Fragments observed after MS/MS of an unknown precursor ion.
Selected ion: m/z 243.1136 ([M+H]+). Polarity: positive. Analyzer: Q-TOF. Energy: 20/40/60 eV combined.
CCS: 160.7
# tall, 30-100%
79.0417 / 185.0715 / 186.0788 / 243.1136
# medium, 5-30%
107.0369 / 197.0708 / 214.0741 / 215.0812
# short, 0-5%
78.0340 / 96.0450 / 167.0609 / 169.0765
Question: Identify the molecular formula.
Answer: C14H14N2O2
Question: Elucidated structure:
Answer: CCOc1ccccc1NC(=O)c1ccncc1
